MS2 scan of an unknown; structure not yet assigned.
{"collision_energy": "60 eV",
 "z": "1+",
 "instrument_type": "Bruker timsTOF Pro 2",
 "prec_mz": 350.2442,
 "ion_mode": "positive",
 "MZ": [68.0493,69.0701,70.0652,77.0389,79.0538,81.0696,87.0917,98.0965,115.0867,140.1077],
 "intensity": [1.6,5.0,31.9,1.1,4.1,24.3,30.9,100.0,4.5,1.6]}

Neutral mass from [M+H]+: 350.2442 - 1.0073 = 349.2369 Da.
Of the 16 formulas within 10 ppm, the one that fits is C19H31N3O3 (+1.1 ppm, RDBE 6).
Key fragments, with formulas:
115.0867 C5H11N2O+, loss of C14H21NO2
98.0965 C6H12N+, loss of C13H20N2O3
87.0917 C4H11N2+, loss of C15H21NO3
81.0696 C6H9+, loss of C13H23N3O3
79.0538 C6H7+, loss of C13H25N3O3
70.0652 C4H8N+, loss of C15H24N2O3; pyrrolinium (proline/pyrrolidine immonium)
69.0701 C5H9+, loss of C14H23N3O3
The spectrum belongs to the C19H31N3O3 compound CC(=O)NC(CC1CCC1)C(=O)NC1CCN(C(=O)CC2CCC2)C1.
